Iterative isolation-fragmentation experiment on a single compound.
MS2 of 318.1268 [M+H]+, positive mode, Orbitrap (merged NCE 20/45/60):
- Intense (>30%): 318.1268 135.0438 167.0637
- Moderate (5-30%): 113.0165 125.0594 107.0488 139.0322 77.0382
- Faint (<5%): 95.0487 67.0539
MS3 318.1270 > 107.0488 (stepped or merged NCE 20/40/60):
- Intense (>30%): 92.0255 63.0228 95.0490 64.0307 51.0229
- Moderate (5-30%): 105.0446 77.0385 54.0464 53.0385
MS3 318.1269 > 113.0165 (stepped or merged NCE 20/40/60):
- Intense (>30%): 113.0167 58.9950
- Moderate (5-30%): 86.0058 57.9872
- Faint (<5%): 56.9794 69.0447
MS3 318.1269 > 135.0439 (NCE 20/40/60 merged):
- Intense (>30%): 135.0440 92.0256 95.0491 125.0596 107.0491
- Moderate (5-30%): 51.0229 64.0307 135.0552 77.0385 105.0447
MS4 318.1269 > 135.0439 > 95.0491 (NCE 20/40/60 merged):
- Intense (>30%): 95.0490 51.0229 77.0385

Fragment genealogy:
C16H20N3O2S+ -(C9H13N3OS)-> C7H7O+
C16H20N3O2S+ -(C12H15NO2)-> C4H5N2S+
C16H20N3O2S+ -(C8H13N3S)-> C8H7O2+ -(C2O)-> C6H7O+
- Identify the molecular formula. C16H19N3O2S
- Report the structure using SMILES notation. COc1cccc(C(=O)NCC2CCCN2c2nccs2)c1
